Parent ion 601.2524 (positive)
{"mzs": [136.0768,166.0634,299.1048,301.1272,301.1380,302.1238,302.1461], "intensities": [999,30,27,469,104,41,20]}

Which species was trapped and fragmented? [2M+H]+
What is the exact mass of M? 300.1222
Q: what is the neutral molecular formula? C15H16N4O3
Major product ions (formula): 136.0768 C8H10NO+
Deduced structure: COc1ccc(N2CC(C(=O)Nc3cn[nH]c3)CC2=O)cc1
Name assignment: 1-(4-methoxyphenyl)-5-oxo-N-(1H-pyrazol-4-yl)pyrrolidine-3-carboxamide
MS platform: Bruker timsTOF Pro 2
Energy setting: 40 eV
Collision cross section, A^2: 247.5
